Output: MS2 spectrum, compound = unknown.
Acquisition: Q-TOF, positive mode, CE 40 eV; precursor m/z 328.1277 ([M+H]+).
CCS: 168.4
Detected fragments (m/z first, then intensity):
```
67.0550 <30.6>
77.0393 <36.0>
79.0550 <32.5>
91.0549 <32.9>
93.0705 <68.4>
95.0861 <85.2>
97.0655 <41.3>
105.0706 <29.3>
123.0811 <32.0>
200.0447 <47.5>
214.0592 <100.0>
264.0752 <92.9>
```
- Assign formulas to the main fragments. 264.0752 C13H9F3N3+; 214.0592 C9H7F3N3+; 97.0655 C6H9O+; 95.0861 C7H11+; 67.0550 C5H7+
- What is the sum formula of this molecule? C15H16F3N3O2
- Unsaturation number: 8
- Structural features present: aniline nitrogen; nitrile; pyridine; trifluoromethyl
- Structure, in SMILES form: N#Cc1ccc(C(F)(F)F)nc1NC1CCOC2(CCOC2)C1
